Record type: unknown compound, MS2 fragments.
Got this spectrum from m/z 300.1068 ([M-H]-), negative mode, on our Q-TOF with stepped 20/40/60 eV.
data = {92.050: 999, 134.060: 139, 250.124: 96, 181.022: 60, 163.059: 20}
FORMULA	C17H19NO2S
SMILES	Cc1ccc(C)c(CS(=O)CC(=O)Nc2ccccc2)c1
